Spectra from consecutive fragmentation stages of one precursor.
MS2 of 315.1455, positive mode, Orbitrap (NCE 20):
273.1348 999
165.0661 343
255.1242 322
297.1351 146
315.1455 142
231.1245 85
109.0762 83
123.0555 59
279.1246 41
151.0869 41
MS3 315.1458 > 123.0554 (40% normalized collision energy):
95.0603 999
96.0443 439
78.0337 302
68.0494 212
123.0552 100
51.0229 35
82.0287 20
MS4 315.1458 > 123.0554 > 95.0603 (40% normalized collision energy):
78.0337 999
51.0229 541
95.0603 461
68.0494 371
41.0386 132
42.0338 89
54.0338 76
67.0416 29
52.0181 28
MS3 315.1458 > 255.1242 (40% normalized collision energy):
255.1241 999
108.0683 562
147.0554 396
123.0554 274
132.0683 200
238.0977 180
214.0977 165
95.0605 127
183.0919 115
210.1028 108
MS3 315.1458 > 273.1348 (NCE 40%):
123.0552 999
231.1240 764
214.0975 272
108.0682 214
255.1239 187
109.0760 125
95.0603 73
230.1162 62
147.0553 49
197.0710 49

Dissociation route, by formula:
C16H19N4O3+ -(C10H12N2O2)-> C6H7N2O+ -(CO)-> C5H7N2+
C16H19N4O3+ -(C2H4O2)-> C14H15N4O+
C16H19N4O3+ -(C2H2O)-> C14H17N4O2+
Adduct	[M+H]+
Formula	C16H18N4O3
Smiles	Nc1cc(Oc2ccc(NC(C)=O)c(N)c2)ccc1NC(C)=O
